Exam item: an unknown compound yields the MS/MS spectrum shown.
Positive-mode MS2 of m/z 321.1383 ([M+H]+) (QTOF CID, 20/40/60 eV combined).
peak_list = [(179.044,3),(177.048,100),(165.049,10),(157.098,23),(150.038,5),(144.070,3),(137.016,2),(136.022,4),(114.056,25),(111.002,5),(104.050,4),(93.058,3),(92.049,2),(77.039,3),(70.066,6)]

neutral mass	320.1307
formula	C15H20N4O2S
groups	tertiary amine; carbamate; imidazole; thiazole
smiles	c1(C2CC2)nc2sccn2c1CN(C)CCN1CCOC1=O
